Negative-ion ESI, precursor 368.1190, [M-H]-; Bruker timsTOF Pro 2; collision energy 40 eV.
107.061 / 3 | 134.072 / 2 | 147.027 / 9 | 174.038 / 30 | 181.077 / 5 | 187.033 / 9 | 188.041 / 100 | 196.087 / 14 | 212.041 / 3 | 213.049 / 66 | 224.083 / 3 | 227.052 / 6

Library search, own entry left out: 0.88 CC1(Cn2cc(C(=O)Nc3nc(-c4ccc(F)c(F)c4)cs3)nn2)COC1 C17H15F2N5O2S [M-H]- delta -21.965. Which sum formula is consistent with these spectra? C18H19N5O2S. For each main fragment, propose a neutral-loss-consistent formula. 188.041 C10H8N2S-, 187.033 C10H7N2S-, 174.038 C10H8NS-, 107.061 C6H7N2-. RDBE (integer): 12. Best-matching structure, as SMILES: Cc1ccc(-c2csc(NC(=O)c3cn(CC4(C)COC4)nn3)n2)cc1.
